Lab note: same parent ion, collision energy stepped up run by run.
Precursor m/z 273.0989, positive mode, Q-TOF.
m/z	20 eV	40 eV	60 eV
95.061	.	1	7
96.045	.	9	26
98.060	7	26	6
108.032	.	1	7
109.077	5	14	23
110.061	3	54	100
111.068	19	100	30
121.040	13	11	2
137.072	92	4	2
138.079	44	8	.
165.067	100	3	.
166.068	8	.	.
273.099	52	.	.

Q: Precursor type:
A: [M+H]+
Q: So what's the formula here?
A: C13H12N4O3
Q: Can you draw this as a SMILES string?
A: n1oc(Cn2cnc(C)c(C)c2=O)nc1-c1ccco1
